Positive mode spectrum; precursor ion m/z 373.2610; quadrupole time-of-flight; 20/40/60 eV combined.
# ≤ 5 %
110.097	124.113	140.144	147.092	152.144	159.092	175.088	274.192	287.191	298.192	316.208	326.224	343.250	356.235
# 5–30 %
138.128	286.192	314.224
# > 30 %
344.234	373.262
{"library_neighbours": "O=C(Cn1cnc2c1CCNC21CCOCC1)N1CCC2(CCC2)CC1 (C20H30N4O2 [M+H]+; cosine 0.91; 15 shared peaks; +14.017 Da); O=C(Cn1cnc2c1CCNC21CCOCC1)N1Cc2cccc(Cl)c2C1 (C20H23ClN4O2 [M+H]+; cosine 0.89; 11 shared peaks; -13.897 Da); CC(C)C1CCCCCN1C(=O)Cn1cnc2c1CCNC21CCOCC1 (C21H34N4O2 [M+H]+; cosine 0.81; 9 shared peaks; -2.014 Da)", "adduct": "[M+H]+", "candidate_formulas": "C18H33FN4O3 (+0.1 ppm), C19H37N2O3P (-1.2 ppm), C13H34ClFN8O (+2.4 ppm), C21H32N4O2 (+3.2 ppm); 23 CHNOPSFCl formulas within 10 ppm", "formula": "C21H32N4O2", "fragments": "344.234 C20H30N3O2+, 314.224 C19H28N3O+, 286.192 C17H24N3O+", "smiles": "O=C(Cn1cnc2c1CCNC21CCOCC1)N1CCC(C2CCC2)CC1", "name": "1-(4-cyclobutylpiperidin-1-yl)-2-{1,5,6,7-tetrahydrospiro[imidazo[4,5-c]pyridine-4,4'-oxan]-1-yl}ethan-1-one"}
